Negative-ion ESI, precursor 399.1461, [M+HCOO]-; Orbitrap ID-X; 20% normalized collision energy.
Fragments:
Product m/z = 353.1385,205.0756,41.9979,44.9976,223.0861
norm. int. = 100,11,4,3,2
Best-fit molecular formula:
C22H18N4O
Putative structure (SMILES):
O=C(NCCc1ccncc1)c1cc(-c2ccccn2)nc2ccccc12
